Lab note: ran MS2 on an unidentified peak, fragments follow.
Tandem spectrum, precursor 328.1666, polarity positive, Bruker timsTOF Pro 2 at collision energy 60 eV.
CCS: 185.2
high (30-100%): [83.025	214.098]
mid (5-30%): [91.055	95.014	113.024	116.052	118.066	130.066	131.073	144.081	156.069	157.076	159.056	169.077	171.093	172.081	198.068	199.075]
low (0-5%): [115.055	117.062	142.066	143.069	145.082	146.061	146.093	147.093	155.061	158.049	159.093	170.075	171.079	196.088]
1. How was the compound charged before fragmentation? [M+H]+
2. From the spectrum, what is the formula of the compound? C18H21N3O3
3. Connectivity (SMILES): CCOC(=O)C1(C(=O)Nc2cc(-c3ccccc3C)nn2C)CC1
